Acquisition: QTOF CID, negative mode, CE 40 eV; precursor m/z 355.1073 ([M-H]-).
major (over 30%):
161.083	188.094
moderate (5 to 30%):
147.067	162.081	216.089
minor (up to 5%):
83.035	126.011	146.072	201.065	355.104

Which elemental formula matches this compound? C17H17ClN6O. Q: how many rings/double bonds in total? 12. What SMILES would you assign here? CCc1cc(NC2CCN(c3cccc(Cl)c3)C2=O)n2ncnc2n1.
